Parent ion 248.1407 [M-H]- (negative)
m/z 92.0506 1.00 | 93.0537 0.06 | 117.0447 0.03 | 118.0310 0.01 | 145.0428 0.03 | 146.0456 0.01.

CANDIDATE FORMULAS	C13H19N3O2 (+1.0 ppm), C10H20FN3O3 (-3.6 ppm), C8H20ClN7 (+4.4 ppm), C11H24NO3P (-5.6 ppm), C12H24ClNO2 (-6.3 ppm)
FORMULA	C13H19N3O2
SMILES	CCCNC(=O)c1ccccc1NC(=O)C(C)N
INSTRUMENT	Bruker timsTOF Pro 2
COLLISION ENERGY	60 eV
CCS	159.3
